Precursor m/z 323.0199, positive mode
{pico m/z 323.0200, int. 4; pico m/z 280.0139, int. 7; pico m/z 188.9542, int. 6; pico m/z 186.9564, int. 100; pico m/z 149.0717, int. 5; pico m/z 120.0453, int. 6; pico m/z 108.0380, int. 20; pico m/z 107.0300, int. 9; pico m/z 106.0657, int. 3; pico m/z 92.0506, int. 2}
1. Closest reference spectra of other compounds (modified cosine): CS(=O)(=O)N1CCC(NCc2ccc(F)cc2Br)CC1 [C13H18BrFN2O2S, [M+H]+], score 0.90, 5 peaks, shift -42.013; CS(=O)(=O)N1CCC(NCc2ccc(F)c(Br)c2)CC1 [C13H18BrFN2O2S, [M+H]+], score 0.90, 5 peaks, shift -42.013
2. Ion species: [M+H]+
3. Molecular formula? C14H12BrFN2O
4. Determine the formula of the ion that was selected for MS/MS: C14H13BrFN2O+
5. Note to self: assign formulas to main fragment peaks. 280.0139 C13H12BrFN+, 186.9564 C7H5BrF+, 149.0717 C8H9N2O+, 120.0453 C7H6NO+, 108.0380 C7H5F+, 107.0300 C7H4F+
6. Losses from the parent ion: CHNO (isocyanic acid) to 280.0139
7. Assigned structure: NC(=O)c1cccc(NCc2c(F)cccc2Br)c1
8. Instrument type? Bruker timsTOF Pro 2
9. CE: 20/40/60 eV combined
10. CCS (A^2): 161.9
